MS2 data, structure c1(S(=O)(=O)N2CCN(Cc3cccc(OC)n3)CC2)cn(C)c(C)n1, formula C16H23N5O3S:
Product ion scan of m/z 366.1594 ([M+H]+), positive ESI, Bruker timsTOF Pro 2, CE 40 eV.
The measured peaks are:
30-100%: 123.0689 122.0613 | 5-30%: 163.0874 165.1032 177.1027 148.0707 366.1609 151.0874 84.0696 149.0740 206.1294 159.0228 191.1068 143.0283 136.0763 192.1134
